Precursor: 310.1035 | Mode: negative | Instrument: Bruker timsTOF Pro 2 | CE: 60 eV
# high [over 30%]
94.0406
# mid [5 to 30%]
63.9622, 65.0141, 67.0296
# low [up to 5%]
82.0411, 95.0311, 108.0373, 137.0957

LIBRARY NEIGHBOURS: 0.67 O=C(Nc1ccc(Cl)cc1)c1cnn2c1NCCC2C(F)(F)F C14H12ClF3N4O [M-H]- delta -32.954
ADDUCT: [M-H]-
FORMULA: C14H18FN3O2S
FRAGMENTS: 94.0406 C4H4N3-, 67.0296 C3H3N2-, 65.0141 C3HN2-, 63.9622 O2S-
NAME: 1-(3-fluorophenyl)-N-[1-(2-methylpropyl)-1H-pyrazol-5-yl]methanesulfonamide
SMILES: CC(C)Cn1nccc1NS(=O)(=O)Cc1cccc(F)c1
